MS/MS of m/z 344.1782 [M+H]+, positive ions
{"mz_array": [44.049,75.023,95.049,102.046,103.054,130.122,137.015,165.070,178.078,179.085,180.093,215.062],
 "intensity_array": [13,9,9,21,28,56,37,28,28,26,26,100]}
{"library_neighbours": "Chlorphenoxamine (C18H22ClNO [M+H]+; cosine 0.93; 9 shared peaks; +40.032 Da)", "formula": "C21H26ClNO", "precursor_ion": "C21H27ClNO+", "fragments": "215.062 C14H12Cl+; 180.093 C14H12+; 179.085 C14H11+; 178.078 C14H10+; 165.070 C13H9+; 137.015 C8H6Cl+; 130.122 C7H16NO+; 103.054 C8H7+", "rdbe": "9", "class": "Diphenylmethanes", "groups": "tertiary amine, benzene ring, pyrrolidine, aryl chloride", "smiles": "C1CC(CCOC(C)(c2ccccc2)c2ccc(Cl)cc2)N(C)C1", "name": "clemastine", "instrument": "Orbitrap ID-X, MSn scans merged into one pseudo-MS2", "collision_energy": "NCE 15/20/40/60 merged"}
